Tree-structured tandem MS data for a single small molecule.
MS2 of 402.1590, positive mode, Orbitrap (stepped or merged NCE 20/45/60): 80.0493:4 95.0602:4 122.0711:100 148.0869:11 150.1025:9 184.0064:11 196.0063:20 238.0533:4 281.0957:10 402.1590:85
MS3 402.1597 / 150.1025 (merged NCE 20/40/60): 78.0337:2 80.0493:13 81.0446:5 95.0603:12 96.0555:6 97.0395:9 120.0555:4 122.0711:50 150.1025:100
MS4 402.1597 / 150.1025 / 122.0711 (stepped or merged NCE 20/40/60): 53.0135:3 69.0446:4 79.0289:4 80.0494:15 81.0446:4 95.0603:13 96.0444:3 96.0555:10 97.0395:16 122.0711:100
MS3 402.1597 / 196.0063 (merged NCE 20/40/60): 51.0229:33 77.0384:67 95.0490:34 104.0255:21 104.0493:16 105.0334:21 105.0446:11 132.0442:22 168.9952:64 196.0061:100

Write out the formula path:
C19H24N5O3S+, minus C11H12N2O3S gives C8H12N3+, minus C2H4 gives C6H8N3+
C19H24N5O3S+, minus C11H18N4 gives C8H6NO3S+
1. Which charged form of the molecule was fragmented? [M+H]+
2. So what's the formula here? C19H23N5O3S
3. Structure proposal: c12ccccc1S(=O)(=O)N(CCCCN1CCN(c3ncccn3)CC1)C2=O
4. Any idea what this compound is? Ipsapirone
